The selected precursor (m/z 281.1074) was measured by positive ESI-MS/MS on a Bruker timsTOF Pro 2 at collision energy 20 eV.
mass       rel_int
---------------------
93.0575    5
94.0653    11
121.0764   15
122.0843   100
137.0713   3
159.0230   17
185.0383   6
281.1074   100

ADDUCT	[M+H]+
CANDIDATE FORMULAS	C10H10F2N8 (+1.7 ppm), C12H22ClO3P (+2.2 ppm), C12H16N4O2S (+2.6 ppm), C7H17ClN8S (+5.6 ppm), C7H16F4N4OS (+7.2 ppm); 29 CHNOPSFCl formulas within 10 ppm
FORMULA	C12H16N4O2S
SMILES	CCn1cc(S(=O)(=O)N(C)c2cccc(C)n2)cn1
